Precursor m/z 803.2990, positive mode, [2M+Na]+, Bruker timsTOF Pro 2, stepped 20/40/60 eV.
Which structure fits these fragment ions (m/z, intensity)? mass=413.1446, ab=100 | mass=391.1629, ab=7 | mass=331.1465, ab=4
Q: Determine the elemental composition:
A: C21H21F3N2O2
